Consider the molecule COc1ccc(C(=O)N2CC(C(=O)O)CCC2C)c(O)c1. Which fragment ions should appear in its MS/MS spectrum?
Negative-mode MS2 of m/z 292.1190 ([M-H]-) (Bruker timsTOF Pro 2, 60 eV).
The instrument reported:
80.027 62
91.019 744
105.022 62
108.023 296
121.029 33
133.017 96
135.009 999
142.087 68
Ion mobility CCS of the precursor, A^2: 166.9
